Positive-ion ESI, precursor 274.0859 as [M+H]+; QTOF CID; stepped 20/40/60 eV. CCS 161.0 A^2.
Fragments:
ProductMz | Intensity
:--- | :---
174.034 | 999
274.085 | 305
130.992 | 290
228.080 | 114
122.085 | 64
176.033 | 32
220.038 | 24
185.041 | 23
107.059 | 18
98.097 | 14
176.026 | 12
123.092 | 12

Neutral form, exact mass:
273.0783
What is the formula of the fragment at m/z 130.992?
C3H3N2O2S+
Formula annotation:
C10H15N3O4S
rdbe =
5
Molecular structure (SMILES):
CC(NS(=O)(=O)c1cnn(CC2CC2)c1)C(=O)O
Structure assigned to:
(2R)-2-[1-(cyclopropylmethyl)-1H-pyrazole-4-sulfonamido]propanoic acid
